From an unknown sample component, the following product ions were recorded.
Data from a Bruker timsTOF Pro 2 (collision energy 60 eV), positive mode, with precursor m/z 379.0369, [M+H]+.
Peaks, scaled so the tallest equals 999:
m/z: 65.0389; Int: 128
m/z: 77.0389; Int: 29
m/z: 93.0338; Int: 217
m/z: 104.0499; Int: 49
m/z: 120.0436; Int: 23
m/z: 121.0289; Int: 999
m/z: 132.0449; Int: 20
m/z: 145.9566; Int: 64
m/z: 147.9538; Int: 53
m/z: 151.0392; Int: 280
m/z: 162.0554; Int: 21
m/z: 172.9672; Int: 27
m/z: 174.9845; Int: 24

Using [M+H]+, the arithmetic 379.0369 - 1.0073 gives 378.0296 Da for M.
Mass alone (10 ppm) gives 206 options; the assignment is C16H12Cl2N4O3, error +2.6 ppm, RDBE 12.
Assign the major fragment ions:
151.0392 C8H7O3+, loss of C8H6Cl2N4
145.9566 C5H2Cl2N+, loss of C11H11N3O3
121.0289 C7H5O2+, loss of C9H8Cl2N4O
104.0499 C7H6N+, loss of C9H7Cl2N3O3
93.0338 C6H5O+, loss of C10H8Cl2N4O2
65.0389 C5H5+, loss of C11H8Cl2N4O3
Substructures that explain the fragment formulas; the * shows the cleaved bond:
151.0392 *C(=O)c1occ2c1CCOC2
145.9566 *c1ncc(Cl)cc1Cl
121.0289 *c1occ2c1CCOC2
The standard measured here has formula C16H12Cl2N4O3 and structure O=C(Nc1cnn(-c2ncc(Cl)cc2Cl)c1)c1occ2c1CCOC2.
